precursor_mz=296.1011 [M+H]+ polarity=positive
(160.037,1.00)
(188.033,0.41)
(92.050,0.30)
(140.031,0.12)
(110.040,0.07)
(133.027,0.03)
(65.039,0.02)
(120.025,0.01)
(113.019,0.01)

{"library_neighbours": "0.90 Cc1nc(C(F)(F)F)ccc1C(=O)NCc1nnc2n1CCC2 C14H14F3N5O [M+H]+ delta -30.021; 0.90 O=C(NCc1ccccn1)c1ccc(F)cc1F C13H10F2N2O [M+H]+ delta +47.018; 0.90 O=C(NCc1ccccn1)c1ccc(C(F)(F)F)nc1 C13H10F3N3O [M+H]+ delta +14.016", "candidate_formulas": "C14H12F3N3O (+2.0 ppm), C10H14N7O2P (-2.8 ppm), C8H17N5O5S (-4.1 ppm), C11H21NO4S2 (+8.9 ppm), C10H19Cl2N5O (-9.6 ppm); 38 CHNOPSFCl formulas within 10 ppm", "formula": "C14H12F3N3O", "precursor_ion": "C14H13F3N3O+", "fragments": "188.033 C8H5F3NO+, 160.037 C7H5F3N+, 92.050 C6H6N+", "groups": "amide, pyridine, trifluoromethyl", "smiles": "O=C(NCc1ccccn1)c1ccc(C(F)(F)F)nc1C", "name": "2-methyl-N-[(pyridin-2-yl)methyl]-6-(trifluoromethyl)pyridine-3-carboxamide", "instrument": "Bruker timsTOF Pro 2", "collision_energy": "40 eV", "ccs": "167.6"}
